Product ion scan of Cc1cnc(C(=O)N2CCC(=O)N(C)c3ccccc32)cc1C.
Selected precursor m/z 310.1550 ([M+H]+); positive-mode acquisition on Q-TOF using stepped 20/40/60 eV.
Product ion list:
77.0393:24 79.0549:21 106.0656:100 124.0762:5 133.0763:3 134.0605:18 159.0921:18 222.1036:3 223.1109:5 236.1187:2 238.1344:49 250.1347:2 292.1451:6 310.1559:94
